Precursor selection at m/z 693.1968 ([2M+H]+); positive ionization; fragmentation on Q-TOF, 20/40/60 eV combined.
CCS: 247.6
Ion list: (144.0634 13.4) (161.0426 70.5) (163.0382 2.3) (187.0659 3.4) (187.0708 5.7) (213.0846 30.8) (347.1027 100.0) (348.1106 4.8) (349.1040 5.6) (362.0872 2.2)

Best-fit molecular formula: C15H17F3N2O2S. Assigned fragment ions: 213.0846 C7H12F3N2O2+, 144.0634 C4H9F3NO+. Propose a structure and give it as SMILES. O=C(NCCC(O)C(F)(F)F)NC(C)c1csc2ccccc12.
